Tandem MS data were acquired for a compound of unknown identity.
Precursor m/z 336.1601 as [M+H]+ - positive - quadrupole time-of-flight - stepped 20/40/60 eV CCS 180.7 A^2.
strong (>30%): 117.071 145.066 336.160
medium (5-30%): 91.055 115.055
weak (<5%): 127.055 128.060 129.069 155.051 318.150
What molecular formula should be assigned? C21H21NO3
Structure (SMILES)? O=C(O)C1CN(C(=O)c2cccc3c2CCC3)CC1c1ccccc1
